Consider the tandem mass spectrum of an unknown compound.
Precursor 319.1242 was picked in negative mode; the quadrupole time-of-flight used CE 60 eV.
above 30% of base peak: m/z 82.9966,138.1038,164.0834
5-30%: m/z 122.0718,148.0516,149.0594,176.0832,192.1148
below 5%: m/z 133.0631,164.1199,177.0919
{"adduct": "[M-H]-", "formula": "C15H20N4O2S", "smiles": "CC(NC(=O)c1cccs1)C(=O)Nc1cc(C(C)(C)C)n[nH]1", "name": "N-(3-tert-butyl-1H-pyrazol-5-yl)-2-[(thiophen-2-yl)formamido]propanamide"}
